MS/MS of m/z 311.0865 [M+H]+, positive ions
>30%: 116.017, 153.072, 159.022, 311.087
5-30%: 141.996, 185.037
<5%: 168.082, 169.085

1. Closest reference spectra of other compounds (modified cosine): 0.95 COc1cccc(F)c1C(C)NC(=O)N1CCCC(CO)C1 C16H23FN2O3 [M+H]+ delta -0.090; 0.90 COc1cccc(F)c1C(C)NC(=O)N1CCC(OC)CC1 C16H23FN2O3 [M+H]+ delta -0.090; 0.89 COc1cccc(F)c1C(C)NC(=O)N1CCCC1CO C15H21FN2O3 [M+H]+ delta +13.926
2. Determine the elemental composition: C14H15FN2O3S
3. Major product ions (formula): 159.022 C5H7N2O2S+; 153.072 C9H10FO+; 141.996 C5H4NO2S+
4. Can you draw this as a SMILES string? COc1cc(C(=O)NC(C)c2c(F)cccc2OC)sn1
5. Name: N-[1-(2-fluoro-6-methoxyphenyl)ethyl]-3-methoxy-1,2-thiazole-5-carboxamide
6. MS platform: Bruker timsTOF Pro 2
7. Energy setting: 20 eV
8. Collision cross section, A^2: 248.4
